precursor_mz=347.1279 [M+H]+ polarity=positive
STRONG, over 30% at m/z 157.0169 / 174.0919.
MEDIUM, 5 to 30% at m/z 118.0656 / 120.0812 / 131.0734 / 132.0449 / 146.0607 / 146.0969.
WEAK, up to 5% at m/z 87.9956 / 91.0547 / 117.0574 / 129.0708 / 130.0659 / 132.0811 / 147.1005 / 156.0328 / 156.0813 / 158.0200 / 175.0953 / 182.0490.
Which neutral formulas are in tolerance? C17H19ClN4O2 (+2.8 ppm), C13H23N4O3PS (-6.4 ppm), C18H14N6O2 (+8.1 ppm); 88 CHNOPSFCl formulas within 10 ppm
Which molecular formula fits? C17H19ClN4O2
Assign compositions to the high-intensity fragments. 174.0919 C11H12NO+; 157.0169 C6H6ClN2O+; 146.0969 C10H12N+
Ring/double-bond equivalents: 10
Structural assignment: Cc1ccc(N2CCC(NC(=O)c3nn(C)c(C)c3Cl)C2=O)cc1
Substance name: 4-chloro-1,5-dimethyl-N-[1-(4-methylphenyl)-2-oxopyrrolidin-3-yl]-1H-pyrazole-3-carboxamide
MS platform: Bruker timsTOF Pro 2
Energy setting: 40 eV
CCS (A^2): 185.9
